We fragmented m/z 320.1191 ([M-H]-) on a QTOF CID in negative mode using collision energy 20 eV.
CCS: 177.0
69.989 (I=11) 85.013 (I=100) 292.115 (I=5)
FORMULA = C14H19N5O2S
PRECURSOR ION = C14H18N5O2S-
SMILES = CCc1nnsc1C(=O)NC1CCOC1c1cnn(C)c1C
